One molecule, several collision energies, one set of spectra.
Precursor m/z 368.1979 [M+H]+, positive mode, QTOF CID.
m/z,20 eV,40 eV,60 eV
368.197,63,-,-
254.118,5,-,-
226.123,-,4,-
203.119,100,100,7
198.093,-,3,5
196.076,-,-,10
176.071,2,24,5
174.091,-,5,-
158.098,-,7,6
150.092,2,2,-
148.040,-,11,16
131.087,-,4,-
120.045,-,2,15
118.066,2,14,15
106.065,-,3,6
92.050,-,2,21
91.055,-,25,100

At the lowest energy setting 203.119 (C12H15N2O+) is the base peak; at the highest, 91.055 (C7H7+) is.
{"formula": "C21H25N3O3", "smiles": "c1(NC(=O)C(c2ccccc2)N2CC(C)(C(N)=O)C2)ccccc1OCC"}
